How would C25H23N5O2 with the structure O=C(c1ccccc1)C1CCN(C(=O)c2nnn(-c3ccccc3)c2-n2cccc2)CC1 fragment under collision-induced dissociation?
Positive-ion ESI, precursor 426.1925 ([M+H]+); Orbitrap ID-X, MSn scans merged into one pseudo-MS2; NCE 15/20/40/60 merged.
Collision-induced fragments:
strong (>30%): 77.038 [C6H5+] 80.049 [C5H6N+] 105.033 [C7H5O+] 181.076 209.071 211.087
medium (5-30%): 51.023 [C4H3+] 95.049 [C6H7O+] 108.044 [C6H6NO+] 154.065 [C11H8N+] 173.096 [C12H13O+] 188.107 [C12H14NO+]
